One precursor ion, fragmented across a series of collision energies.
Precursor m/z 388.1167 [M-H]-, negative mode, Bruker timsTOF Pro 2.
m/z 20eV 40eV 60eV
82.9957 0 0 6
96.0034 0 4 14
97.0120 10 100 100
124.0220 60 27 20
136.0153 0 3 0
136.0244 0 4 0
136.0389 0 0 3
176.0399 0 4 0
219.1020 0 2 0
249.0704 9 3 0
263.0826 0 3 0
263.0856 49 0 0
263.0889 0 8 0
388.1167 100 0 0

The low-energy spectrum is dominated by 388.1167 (C19H22N3O2S2-), the high-energy spectrum by 97.0120 (C5H5S-).
Q: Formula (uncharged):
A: C19H23N3O2S2
Q: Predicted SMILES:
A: c1(C(=O)NC(CCC)C(=O)N2CCc3sccc3C2)scnc1C1CC1
